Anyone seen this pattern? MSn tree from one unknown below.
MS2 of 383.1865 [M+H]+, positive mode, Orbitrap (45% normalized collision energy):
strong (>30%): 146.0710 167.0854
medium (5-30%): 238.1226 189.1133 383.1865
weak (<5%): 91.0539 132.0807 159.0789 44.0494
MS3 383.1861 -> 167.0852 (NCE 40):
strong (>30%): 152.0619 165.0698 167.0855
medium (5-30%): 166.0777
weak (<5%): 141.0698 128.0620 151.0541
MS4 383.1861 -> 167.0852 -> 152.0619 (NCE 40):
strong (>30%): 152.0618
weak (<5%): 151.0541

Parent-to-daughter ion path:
C24H23N4O+ -(C11H12N4O)-> C13H11+ -(CH3)-> C12H8+
FORMULA	C24H22N4O
SMILES	O=C(NCCn1cc(-c2cccnc2)cn1)C(c1ccccc1)c1ccccc1
